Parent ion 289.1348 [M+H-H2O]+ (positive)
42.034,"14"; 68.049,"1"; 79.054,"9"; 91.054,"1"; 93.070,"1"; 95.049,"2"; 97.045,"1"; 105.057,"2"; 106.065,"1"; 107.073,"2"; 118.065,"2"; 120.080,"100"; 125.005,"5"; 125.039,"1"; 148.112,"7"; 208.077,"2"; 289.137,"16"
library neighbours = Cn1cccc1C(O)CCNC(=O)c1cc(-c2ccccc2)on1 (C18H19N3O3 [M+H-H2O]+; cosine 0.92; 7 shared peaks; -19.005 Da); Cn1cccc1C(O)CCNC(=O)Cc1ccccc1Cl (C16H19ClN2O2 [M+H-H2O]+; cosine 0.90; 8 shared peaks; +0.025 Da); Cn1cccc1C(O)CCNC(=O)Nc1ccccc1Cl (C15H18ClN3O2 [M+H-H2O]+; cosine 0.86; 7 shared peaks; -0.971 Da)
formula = C16H19FN2O3
precursor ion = C16H18FN2O2+
smiles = Cn1cccc1C(O)CCNC(=O)COc1ccccc1F
instrument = Orbitrap ID-X
collision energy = stepped or merged NCE 20/30/60
